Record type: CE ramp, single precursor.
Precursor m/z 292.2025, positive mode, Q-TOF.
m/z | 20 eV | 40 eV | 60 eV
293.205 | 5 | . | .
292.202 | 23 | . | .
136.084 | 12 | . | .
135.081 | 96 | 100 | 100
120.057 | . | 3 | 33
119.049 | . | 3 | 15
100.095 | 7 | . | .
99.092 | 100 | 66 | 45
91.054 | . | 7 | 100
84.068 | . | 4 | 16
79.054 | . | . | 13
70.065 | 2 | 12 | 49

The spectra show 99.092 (C5H11N2+) as the strongest signal at low energy, with 135.081 (C9H11O+) taking its place at high energy.
Question: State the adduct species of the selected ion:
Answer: [M+H]+
Question: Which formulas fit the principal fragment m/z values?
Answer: 135.081 C9H11O+, 120.057 C6H6N3+, 119.049 C8H7O+, 99.092 C5H11N2+, 91.054 C7H7+, 84.068 C4H8N2+, 79.054 C6H7+, 70.065 C4H8N+
Question: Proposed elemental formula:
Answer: C16H25N3O2
Question: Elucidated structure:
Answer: COc1ccc(CN(C)C(=O)C2CNCCN2C)cc1C
Question: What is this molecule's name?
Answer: N-[(4-methoxy-3-methylphenyl)methyl]-N,1-dimethylpiperazine-2-carboxamide
